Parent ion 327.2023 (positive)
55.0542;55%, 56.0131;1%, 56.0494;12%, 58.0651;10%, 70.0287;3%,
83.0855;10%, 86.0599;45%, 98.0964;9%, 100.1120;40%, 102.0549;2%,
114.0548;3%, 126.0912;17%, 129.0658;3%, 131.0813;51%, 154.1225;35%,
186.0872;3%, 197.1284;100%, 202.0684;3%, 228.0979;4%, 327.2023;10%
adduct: [M+H]+
candidate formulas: C13H28F2N4OS (-0.5 ppm), C15H26N4O4 (-1.2 ppm), C9H27N8O3P (+2.0 ppm), C14H29F2N2O2P (+4.8 ppm); 11 CHNOPSFCl formulas within 5 ppm
formula: C15H26N4O4
fragments: 197.1284 C10H17N2O2+, 154.1225 C9H16NO+, 131.0813 C5H11N2O2+, 126.0912 C7H12NO+, 100.1120 C6H14N+, 86.0599 C4H8NO+, 56.0494 C3H6N+, 55.0542 C4H7+
groups: amide; urea; morpholine
smiles: NC(=O)C1CN(C(=O)NCCC(=O)N2CCCCCC2)CCO1
instrument: Orbitrap ID-X, MSn scans merged into one pseudo-MS2
collision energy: stepped or merged NCE 20/30/40/60
